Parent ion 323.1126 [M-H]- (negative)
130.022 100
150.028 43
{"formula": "C15H15F3N4O", "fragments": "150.028 C4H3F3N3-; 130.022 C4H2F2N3-", "smiles": "Nc1cn(Cc2ccc(C(=O)NC3CC3)cc2)nc1C(F)(F)F", "instrument": "Orbitrap ID-X", "collision_energy": "NCE 60"}
